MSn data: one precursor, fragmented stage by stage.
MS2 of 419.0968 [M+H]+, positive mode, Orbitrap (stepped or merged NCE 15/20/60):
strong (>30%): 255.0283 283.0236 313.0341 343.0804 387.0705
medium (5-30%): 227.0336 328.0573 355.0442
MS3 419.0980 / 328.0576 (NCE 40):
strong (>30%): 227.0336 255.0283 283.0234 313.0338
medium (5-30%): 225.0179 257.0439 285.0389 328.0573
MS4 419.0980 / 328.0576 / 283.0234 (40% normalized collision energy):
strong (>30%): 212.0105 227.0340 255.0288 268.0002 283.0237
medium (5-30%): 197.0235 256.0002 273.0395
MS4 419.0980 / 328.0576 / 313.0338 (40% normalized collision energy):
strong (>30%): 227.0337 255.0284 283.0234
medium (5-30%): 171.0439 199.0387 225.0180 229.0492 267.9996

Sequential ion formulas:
C20H19O10+, minus C3H7O3 gives C17H12O7+, minus C2H5O gives C15H7O6+
C20H19O10+, minus C3H7O3 gives C17H12O7+, minus CH3 gives C16H9O7+
Predicted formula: C20H18O10. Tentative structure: COC(=O)c1cc(OC)c2c(c1-c1c(C(=O)OC)cc(OC)c3c1OCO3)OCO2. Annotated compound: Bifendate.
